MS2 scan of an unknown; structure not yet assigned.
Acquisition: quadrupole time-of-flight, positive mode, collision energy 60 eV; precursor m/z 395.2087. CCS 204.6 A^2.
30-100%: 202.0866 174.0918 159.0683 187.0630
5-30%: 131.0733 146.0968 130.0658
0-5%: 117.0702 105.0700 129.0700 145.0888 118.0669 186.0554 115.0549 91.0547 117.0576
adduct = [M+H]+
formula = C22H26N4O3
smiles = CN1C(=O)C(C)(C)c2cc(C(=O)NCc3cccc(N4CCOCC4)n3)ccc21
